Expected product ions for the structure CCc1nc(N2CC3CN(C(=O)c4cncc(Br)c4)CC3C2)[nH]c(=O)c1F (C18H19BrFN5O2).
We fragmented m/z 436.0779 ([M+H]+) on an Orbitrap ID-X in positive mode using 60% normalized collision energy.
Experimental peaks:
44.0495 7 C2H6N+
96.0442 2 C5H6NO+
155.9441 32 C5H3BrN+
170.0724 3 C7H9FN3O+
171.9756 2
173.9548 38
183.9391 100 C6H3BrNO+
184.0880 7 C8H11FN3O+
185.9547 5 C6H5BrNO+
188.0818 3 C10H10N3O+
208.0881 8 C10H11FN3O+
222.1038 3 C11H13FN3O+
